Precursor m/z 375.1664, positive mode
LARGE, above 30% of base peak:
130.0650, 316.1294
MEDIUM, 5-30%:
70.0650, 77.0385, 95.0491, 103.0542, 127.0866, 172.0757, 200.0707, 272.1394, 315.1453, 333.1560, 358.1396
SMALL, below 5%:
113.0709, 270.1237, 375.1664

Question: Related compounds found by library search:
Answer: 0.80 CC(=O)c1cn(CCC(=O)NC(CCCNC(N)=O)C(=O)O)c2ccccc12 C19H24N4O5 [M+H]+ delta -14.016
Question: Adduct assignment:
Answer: [M+H]+
Question: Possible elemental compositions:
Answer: C18H22N4O5 (+0.3 ppm), C19H18N8O (-3.3 ppm), C16H27N2O6P (-4.1 ppm); 46 CHNOPSFCl formulas within 5 ppm
Question: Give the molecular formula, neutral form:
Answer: C18H22N4O5
Question: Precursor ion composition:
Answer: C18H23N4O5+
Question: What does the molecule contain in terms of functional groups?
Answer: carboxylic acid; amide; ketone; urea; benzene ring; indole
Question: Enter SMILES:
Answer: CC(=O)c1cn(CC(=O)NC(CCCNC(N)=O)C(=O)O)c2ccccc12
Question: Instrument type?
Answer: Orbitrap ID-X, MSn scans merged into one pseudo-MS2
Question: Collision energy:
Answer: stepped or merged NCE 15/20/40/60
